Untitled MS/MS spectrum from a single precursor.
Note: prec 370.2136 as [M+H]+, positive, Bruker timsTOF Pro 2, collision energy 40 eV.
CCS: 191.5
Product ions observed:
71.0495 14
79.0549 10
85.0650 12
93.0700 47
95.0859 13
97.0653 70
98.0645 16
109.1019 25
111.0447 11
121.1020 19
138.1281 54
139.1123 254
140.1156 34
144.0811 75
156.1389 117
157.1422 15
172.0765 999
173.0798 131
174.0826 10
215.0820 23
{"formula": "C21H27N3O3", "smiles": "Cn1c(=O)c(CNC(=O)N2CC(C)(C)C2C2CCCO2)cc2ccccc21"}
